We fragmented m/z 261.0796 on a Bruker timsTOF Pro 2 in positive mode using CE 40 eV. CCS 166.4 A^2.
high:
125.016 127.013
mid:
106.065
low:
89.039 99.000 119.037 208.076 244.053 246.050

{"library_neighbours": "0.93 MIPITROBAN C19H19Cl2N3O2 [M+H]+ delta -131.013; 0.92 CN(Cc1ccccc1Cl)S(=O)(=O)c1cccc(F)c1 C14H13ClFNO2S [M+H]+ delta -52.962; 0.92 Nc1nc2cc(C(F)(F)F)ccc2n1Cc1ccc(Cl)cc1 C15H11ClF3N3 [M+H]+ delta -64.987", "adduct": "[M+H]+", "neutral_mass": "260.0716", "formula": "C14H13ClN2O", "neutral_losses": "H3N (ammonia) to 244.053", "smiles": "NC(=O)c1ccc(NCc2ccc(Cl)cc2)cc1"}
